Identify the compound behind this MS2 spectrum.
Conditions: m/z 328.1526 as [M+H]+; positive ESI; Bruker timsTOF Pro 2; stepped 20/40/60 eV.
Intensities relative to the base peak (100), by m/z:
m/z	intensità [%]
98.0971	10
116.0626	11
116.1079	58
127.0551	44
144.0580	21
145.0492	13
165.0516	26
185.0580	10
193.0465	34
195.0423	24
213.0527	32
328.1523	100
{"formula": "C17H20F3NO2", "smiles": "O=C(C1CC1c1ccc(C(F)(F)F)cc1)N1CCC(CCO)C1"}
